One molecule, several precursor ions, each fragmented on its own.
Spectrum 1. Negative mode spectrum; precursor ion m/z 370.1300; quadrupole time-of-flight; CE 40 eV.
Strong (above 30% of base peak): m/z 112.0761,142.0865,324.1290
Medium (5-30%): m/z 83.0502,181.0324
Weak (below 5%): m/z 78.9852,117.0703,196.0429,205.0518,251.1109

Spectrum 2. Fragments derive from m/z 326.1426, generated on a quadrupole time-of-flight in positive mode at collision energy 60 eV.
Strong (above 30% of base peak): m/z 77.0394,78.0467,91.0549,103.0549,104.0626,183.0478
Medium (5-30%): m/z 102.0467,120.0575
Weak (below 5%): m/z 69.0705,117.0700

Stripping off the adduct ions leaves 325.1318 from 370.1300 as [M+HCOO]-; 325.1353 from 326.1426 as [M+H]+.
Top-ranked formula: C16H23NO4S. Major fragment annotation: from the [M+HCOO]- precursor, 181.0324 C9H9O2S-, 142.0865 C7H12NO2-, 112.0761 C6H10NO-, 83.0502 C5H7O-, 78.9852 CH3O2S-. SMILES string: Cc1ccc(CNC(=O)C2(C(C)C)COC2)cc1S(C)(=O)=O. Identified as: N-[(3-methanesulfonyl-4-methylphenyl)methyl]-3-(propan-2-yl)oxetane-3-carboxamide.
